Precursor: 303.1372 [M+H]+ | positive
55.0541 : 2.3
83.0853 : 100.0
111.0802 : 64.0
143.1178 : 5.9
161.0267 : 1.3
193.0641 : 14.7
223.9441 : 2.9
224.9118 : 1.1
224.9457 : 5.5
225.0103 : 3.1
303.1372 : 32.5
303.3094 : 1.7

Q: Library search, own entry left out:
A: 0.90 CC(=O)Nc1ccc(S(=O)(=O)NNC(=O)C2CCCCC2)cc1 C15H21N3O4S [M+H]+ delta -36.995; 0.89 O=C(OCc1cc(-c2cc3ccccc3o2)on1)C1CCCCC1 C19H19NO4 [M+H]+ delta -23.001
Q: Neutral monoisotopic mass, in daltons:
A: 302.1300
Q: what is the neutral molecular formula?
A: C13H22N2O4S
Q: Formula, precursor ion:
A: C13H23N2O4S+
Q: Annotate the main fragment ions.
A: 193.0641 C6H13N2O3S+, 143.1178 C7H15N2O+, 111.0802 C7H11O+, 83.0853 C6H11+
Q: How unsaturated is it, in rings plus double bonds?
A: 4
Q: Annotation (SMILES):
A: O=C(CC1CCS(=O)(=O)C1)NNC(=O)C1CCCCC1
Q: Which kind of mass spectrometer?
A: Orbitrap ID-X
Q: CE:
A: NCE 15%
